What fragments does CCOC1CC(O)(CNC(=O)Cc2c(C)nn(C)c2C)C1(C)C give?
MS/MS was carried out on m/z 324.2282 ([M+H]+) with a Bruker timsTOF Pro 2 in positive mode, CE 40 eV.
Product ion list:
# m/z;Relative;annotation
110.0972;3;C7H12N+
111.0812;3;C7H11O+
123.0925;100;C7H11N2+
151.0871;9;C8H11N2O+
168.1137;3;C8H14N3O+
224.1400;5;C11H18N3O2+
